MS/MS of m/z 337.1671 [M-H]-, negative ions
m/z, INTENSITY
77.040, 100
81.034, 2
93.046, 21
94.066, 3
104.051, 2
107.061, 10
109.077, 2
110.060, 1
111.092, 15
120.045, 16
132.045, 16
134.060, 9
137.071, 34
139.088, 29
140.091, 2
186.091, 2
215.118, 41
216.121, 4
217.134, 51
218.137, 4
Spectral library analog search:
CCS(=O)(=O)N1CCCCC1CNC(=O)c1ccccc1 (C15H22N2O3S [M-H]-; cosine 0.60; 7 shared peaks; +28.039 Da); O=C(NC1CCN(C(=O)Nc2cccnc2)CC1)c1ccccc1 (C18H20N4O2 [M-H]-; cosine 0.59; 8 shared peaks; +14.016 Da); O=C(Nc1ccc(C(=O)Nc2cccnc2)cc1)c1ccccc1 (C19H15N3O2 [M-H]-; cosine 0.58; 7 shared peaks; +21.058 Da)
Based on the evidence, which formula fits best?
C19H22N4O2
Structural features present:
amide; urea; benzene ring; pyridine; piperidine
Proposed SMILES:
O=C(NCC1CCCCN1C(=O)Nc1cccnc1)c1ccccc1
Instrument:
Bruker timsTOF Pro 2
Energy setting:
60 eV
CCS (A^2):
182.4
